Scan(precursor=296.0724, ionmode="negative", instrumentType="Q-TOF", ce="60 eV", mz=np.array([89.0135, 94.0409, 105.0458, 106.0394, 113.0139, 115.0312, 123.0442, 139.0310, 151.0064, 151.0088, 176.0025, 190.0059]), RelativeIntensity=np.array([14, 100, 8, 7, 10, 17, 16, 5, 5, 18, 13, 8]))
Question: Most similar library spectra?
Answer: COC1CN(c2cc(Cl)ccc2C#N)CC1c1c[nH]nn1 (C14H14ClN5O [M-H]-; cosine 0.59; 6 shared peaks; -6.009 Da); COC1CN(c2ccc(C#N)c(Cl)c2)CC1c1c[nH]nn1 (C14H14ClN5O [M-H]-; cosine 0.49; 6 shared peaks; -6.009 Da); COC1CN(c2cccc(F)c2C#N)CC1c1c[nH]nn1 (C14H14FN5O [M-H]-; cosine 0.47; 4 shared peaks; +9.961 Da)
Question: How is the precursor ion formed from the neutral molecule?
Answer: [M-H]-
Question: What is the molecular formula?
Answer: C12H13ClFN5O
Question: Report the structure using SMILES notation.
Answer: COC1CN(c2ncc(Cl)cc2F)CC1c1c[nH]nn1
